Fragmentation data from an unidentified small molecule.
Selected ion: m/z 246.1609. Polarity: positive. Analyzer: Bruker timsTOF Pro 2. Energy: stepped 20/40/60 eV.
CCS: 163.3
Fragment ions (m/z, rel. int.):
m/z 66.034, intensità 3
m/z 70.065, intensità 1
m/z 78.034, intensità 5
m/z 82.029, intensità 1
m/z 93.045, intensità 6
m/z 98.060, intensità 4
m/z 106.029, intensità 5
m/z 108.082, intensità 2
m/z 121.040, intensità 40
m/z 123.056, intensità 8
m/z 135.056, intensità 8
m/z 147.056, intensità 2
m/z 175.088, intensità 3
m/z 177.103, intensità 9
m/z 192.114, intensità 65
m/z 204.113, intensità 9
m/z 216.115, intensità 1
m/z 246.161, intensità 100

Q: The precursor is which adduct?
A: [M+H]+
Q: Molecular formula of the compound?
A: C14H19N3O
Q: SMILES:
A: O=C(c1ccc(NCC2CC2)nc1)N1CCCC1
